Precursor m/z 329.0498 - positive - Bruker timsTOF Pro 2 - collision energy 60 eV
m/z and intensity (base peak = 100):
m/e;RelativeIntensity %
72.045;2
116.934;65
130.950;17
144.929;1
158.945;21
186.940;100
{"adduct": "[M+H]+", "formula": "C13H17BrN2O3", "smiles": "Cc1oc(Br)cc1C(=O)N1CCC(C(=O)N(C)C)C1", "name": "1-(5-bromo-2-methylfuran-3-carbonyl)-N,N-dimethylpyrrolidine-3-carboxamide"}
